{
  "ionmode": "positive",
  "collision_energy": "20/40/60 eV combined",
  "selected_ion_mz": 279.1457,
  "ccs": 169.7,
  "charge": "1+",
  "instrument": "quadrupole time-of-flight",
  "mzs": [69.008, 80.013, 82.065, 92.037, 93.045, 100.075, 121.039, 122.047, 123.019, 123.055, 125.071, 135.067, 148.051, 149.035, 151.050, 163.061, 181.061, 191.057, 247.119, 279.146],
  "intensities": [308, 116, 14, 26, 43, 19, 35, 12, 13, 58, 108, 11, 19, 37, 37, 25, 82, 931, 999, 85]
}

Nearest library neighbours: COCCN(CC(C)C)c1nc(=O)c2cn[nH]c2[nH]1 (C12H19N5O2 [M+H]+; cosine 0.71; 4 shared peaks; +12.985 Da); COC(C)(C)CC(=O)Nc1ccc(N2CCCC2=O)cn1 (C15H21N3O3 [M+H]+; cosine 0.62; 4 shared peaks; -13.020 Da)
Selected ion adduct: [M+H]+
Formulas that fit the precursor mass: C13H18N4O3 (+1.9 ppm), C11H20F2N4S (+2.7 ppm), C13H26O2S2 (+3.6 ppm), C11H23N2O4P (-4.0 ppm), C12H22O7 (+6.7 ppm); 12 CHNOPSFCl formulas within 10 ppm
Determine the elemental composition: C13H18N4O3
Predicted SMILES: COCCn1nc(-c2nc(CC(C)C)no2)ccc1=O
